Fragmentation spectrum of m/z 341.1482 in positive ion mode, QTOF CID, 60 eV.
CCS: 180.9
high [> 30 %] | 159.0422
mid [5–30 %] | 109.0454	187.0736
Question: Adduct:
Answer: [M+H]+
Question: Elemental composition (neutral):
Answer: C17H19F3N2O2
Question: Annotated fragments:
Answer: 187.0736 C10H10F3+
Question: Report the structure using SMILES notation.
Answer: C#CCNC(=O)CCNC(=O)C(C)(C)c1cccc(C(F)(F)F)c1
